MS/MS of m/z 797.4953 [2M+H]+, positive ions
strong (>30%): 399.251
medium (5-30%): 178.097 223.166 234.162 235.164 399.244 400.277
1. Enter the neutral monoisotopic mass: 398.2430
2. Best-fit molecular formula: C21H30N6O2
3. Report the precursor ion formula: C42H61N12O4+
4. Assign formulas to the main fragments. 399.251 C21H31N6O2+, 234.162 C13H20N3O+, 178.097 C9H12N3O+
5. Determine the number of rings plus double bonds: 10
6. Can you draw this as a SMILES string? CC(NC(=O)NCC1CC(=O)N(C(C)(C)C)C1c1cnn(C)c1)c1cccnc1
7. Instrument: Bruker timsTOF Pro 2
8. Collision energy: 40 eV
9. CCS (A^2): 282.6
